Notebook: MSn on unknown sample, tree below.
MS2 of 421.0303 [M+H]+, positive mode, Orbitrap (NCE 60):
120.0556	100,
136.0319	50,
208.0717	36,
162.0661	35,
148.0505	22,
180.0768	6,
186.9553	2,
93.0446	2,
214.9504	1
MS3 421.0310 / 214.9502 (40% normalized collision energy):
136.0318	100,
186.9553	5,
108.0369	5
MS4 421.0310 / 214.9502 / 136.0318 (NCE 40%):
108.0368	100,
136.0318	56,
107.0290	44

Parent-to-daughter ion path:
C17H15BrFN4O3+, minus C9H10N4O2 gives C8H5BrFO+, minus Br gives C8H5FO+
FORMULA: C17H14BrFN4O3
SMILES: Cc1oc(-c2cnn(C)c2)nc1C(=O)NC1COc2cc(F)c(Br)cc21
